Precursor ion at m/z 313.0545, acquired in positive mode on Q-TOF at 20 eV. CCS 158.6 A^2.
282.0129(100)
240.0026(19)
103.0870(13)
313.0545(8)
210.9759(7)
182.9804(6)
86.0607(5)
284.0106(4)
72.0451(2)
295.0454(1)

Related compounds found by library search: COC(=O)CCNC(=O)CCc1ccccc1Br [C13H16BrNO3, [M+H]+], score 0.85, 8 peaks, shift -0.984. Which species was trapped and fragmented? [M+H]+. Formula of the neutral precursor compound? C13H17BrN2O2. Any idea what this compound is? 3-[3-(4-bromophenyl)propanamido]-N-methylpropanamide. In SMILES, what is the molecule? CNC(=O)CCNC(=O)CCc1ccc(Br)cc1.
